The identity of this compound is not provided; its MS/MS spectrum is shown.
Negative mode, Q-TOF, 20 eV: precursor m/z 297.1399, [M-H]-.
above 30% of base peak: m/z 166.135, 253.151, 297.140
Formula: C13H22N4O2S
Smiles: CCc1nsc(N2CCCN(C(CC)C(=O)O)CC2)n1
Name: 2-[4-(3-ethyl-1,2,4-thiadiazol-5-yl)-1,4-diazepan-1-yl]butanoic acid
